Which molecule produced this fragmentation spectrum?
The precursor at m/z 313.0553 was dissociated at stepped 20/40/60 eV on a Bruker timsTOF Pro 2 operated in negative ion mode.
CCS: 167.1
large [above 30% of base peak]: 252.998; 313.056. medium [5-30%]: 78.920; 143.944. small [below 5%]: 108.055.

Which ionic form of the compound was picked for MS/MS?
[M-H]-
Parent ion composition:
C13H18BrN2O2-
For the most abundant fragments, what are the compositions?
252.998 C10H10BrN2O-, 143.944 C4H3BrN-, 78.920 Br-
Formula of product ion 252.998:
C10H10BrN2O-
Anyone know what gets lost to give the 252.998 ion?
C3H8O
Deduce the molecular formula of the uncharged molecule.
C13H19BrN2O2
What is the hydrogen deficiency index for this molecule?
5
Which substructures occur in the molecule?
amide; piperidine; aryl bromide
Putative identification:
1-(4-bromo-1H-pyrrole-2-carbonyl)-3-propoxypiperidine
Annotation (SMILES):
CCCOC1CCCN(C(=O)c2cc(Br)c[nH]2)C1
